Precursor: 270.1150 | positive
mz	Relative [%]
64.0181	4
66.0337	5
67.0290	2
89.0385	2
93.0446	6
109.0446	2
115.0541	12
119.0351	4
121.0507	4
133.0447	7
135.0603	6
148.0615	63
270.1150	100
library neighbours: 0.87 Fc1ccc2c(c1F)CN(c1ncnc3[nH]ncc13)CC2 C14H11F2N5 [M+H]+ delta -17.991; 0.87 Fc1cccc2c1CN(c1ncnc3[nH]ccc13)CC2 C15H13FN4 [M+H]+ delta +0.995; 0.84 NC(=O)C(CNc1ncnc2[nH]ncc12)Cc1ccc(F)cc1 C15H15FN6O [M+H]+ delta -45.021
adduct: [M+H]+
formula: C14H12FN5
groups: benzene ring, pyrazole, pyrimidine, aryl fluoride
smiles: Fc1cccc2c1CN(c1ncnc3[nH]ncc13)CC2
instrument: Orbitrap ID-X, MSn scans merged into one pseudo-MS2
collision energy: stepped or merged NCE 20/40/60
